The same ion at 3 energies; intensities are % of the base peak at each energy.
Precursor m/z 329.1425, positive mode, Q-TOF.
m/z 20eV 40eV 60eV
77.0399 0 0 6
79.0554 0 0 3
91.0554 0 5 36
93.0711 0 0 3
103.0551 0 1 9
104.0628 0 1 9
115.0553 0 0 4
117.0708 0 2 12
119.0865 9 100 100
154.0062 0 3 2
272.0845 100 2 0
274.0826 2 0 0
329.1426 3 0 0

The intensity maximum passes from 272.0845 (C16H15ClNO+) at low energy to 119.0865 (C9H11+) at high energy.
{"adduct": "[M+H]+", "fragments": "272.0845 C16H15ClNO+; 119.0865 C9H11+; 117.0708 C9H9+; 91.0554 C7H7+", "formula": "C19H21ClN2O", "smiles": "Cc1cccc(C)c1CNc1ccc(C(=O)NC2CC2)c(Cl)c1", "name": "2-chloro-N-cyclopropyl-4-{[(2,6-dimethylphenyl)methyl]amino}benzamide"}
